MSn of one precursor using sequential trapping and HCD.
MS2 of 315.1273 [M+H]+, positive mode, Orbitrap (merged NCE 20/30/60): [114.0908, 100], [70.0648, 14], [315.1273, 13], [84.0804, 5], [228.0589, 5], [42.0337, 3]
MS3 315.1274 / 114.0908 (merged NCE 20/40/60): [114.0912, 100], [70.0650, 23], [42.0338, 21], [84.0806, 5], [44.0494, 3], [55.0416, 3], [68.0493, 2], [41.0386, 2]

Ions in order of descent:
C16H19N4OS+, minus C10H7N3S gives C6H12NO+
Formula	C16H18N4OS
Smiles	c1ccc2c(c1)ccc1nnc(SCCN3CCOCC3)n12
